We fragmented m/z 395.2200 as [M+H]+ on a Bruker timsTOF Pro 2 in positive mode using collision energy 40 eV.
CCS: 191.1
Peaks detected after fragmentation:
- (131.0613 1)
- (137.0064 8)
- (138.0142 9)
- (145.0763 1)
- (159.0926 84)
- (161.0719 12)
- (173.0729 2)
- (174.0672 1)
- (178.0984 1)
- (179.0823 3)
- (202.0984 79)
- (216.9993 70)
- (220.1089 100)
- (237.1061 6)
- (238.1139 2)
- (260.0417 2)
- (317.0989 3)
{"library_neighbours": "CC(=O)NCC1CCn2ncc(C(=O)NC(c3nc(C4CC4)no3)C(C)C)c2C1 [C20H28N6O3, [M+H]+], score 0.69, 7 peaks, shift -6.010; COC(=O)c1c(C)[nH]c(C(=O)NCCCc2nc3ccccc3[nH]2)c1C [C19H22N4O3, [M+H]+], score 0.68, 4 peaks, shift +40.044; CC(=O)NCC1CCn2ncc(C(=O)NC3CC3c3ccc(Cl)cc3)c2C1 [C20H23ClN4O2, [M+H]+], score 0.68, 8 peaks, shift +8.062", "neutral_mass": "394.2117", "formula": "C21H26N6O2", "rdbe": "12", "smiles": "CC(=O)NCC1CCn2ncc(C(=O)NCCc3nc4ccccc4n3C)c2C1"}
